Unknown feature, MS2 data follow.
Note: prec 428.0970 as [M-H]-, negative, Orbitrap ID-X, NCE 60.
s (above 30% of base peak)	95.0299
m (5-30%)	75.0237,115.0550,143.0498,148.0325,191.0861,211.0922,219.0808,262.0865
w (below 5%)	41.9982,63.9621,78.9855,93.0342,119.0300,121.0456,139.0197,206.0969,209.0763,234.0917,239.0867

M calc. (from [M-H]-): 428.0970 + 1.0073 = 429.1043 Da
Elemental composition C22H20FNO5S (-0.8 ppm, RDBE 13), picked from 121 formulas within 5 ppm.
Assigned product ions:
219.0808 C16H11O-, loss of C6H8FNO4S
211.0922 C15H12F-, loss of C7H7NO5S
148.0325 C9H5FO-, loss of C13H14NO4S
143.0498 C10H7O-, loss of C12H12FNO4S
115.0550 C9H7-, loss of C13H12FNO5S
95.0299 C6H4F-, loss of C16H15NO5S
75.0237 C6H3-, loss of C16H16FNO5S
Assigned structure Cc1ccc(C(O)=C2C(=O)C(=O)N(C3CCS(=O)(=O)C3)C2c2ccccc2F)cc1; molecular formula C22H20FNO5S.
Stereochemistry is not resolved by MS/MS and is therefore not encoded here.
